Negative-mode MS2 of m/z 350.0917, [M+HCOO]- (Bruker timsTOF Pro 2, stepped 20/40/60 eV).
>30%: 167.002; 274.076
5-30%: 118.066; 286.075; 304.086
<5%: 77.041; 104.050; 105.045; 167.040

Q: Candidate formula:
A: C15H16ClN3O2
Q: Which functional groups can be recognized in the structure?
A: alcohol; urea; benzene ring; pyridine; aryl chloride
Q: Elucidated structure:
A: O=C(NCc1ccc(Cl)cn1)NC(CO)c1ccccc1
